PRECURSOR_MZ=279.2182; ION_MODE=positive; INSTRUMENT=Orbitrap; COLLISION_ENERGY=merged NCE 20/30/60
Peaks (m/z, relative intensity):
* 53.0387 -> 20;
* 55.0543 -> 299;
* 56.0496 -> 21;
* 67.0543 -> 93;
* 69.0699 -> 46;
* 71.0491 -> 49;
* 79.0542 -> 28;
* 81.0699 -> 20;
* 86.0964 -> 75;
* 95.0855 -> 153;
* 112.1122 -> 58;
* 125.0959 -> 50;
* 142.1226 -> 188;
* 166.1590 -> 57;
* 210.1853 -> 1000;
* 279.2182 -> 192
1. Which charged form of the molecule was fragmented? [M+H]+
2. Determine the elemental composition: C15H26N4O
3. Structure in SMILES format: CC(NC1CCOC2(CCC2)C1)C(C)(C)n1cncn1
